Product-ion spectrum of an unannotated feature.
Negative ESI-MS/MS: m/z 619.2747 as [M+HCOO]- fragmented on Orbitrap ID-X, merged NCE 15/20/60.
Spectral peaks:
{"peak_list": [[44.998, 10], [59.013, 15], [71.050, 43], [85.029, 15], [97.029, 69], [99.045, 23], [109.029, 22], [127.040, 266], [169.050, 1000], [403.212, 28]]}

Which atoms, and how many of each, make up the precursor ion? C32H43O12-
Peak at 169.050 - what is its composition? C8H9O4-
Deduce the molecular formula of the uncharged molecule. C31H42O10
What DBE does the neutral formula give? 11
Into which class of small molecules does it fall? Steroid lactones
Functional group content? ester; lactone; aldehyde; alcohol; steroid-type tetracycle
Assigned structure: CC(=O)OC1CC(C)OC2OC3CC4CCC5C(CCC6(C)C(C7=CC(=O)OC7)CCC56O)C4(C=O)CC3OC12O
What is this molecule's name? Asclepin
Which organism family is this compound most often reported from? Apocynaceae
